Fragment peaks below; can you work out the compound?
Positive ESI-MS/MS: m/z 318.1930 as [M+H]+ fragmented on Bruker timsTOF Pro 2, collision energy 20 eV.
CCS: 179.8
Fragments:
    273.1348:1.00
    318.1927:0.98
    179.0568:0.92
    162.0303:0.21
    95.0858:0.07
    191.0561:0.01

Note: [M+H]+ assumed; M = 318.1930 - 1.0073 = 317.1857 Da.
Elemental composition C16H23N5O2 (+1.7 ppm, RDBE 8), picked from 15 formulas within 10 ppm.
Fragment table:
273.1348 C14H17N4O2+, loss of dimethylamine or ethylamine (C2H7N)
179.0568 C7H7N4O2+, loss of C9H17N
162.0303 C7H4N3O2+, loss of C9H20N2
95.0858 C7H11+, loss of C9H13N5O2
Fragments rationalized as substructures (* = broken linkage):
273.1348 *C1(CNC(=O)c2ccc3[nH]c(=O)[nH]c3n2)CCCCC1
179.0568 *NC(=O)c1ccc2[nH]c(=O)[nH]c2n1
162.0303 *C(=O)c1ccc2[nH]c(=O)[nH]c2n1
95.0858 *CC1(*)CCCCC1
Annotated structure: N-{[1-(dimethylamino)cyclohexyl]methyl}-2-oxo-1H,2H,3H-imidazo[4,5-b]pyridine-5-carboxamide (C16H23N5O2), CN(C)C1(CNC(=O)c2ccc3[nH]c(=O)[nH]c3n2)CCCCC1
Exact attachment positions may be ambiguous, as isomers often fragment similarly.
